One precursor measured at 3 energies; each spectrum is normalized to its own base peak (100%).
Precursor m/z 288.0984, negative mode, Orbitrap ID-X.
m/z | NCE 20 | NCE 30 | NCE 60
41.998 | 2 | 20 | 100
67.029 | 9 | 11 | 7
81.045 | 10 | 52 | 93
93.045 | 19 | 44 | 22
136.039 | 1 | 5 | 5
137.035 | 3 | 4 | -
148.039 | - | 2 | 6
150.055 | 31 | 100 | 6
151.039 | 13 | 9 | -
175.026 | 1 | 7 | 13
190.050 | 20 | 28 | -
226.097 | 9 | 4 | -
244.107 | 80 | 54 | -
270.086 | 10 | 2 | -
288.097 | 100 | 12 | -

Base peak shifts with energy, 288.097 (C14H14N3O4-) first, then 41.998 (CNO-) at the top of the ramp.
Ion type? [M-H]-. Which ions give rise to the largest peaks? 270.086 C14H12N3O3-; 244.107 C13H14N3O2-; 190.050 C10H8NO3-; 175.026 C9H5NO3-; 150.055 C8H8NO2-; 93.045 C5H5N2-; 81.045 C4H5N2-; 67.029 C3H3N2-. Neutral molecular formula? C14H15N3O4. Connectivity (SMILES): COc1ccc(C(=O)NC(Cc2cnc[nH]2)C(=O)O)cc1. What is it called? 3-(1H-imidazol-4-yl)-2-[(4-methoxyphenyl)formamido]propanoic acid.
